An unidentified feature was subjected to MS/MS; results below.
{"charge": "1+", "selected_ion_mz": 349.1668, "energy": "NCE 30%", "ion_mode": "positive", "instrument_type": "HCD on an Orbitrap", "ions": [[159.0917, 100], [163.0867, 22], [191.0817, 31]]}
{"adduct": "[M+H]+", "formula": "C20H20N4O2", "groups": "amide, benzene ring, pyridine", "smiles": "Cc1cc(NC(=O)C(C)n2nc3c(cc2=O)CCC3)c2ccccc2n1"}
